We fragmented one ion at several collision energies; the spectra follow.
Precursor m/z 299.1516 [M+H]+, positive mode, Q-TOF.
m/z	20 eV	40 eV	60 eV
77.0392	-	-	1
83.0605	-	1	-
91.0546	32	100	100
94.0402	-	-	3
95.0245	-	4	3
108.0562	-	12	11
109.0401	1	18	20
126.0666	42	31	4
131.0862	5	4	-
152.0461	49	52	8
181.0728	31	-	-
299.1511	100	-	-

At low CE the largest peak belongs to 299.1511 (C16H19N4O2+); by high CE, 91.0546 (C7H7+) is largest.
- Elemental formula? C16H18N4O2
- Report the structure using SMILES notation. COc1nccc(NC(=O)N2CC(C)C2c2ccccc2)n1
